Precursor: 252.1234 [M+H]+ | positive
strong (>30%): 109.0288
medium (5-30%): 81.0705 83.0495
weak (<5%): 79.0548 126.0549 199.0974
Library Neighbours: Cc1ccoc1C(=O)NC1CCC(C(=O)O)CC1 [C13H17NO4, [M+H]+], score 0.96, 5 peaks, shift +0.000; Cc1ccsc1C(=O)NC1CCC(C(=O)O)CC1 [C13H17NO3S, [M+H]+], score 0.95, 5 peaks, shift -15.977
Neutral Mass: 251.1158
Formula: C13H17NO4
Precursor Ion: C13H18NO4+
Fragments: 126.0549 C6H8NO2+, 109.0288 C6H5O2+, 83.0495 C5H7O+, 81.0705 C6H9+, 79.0548 C6H7+
Smiles: Cc1occc1C(=O)NC1CCC(C(=O)O)CC1
Name: 4-(2-methylfuran-3-amido)cyclohexane-1-carboxylic acid
Instrument: Bruker timsTOF Pro 2
Collision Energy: 40 eV
Ccs: 157.9
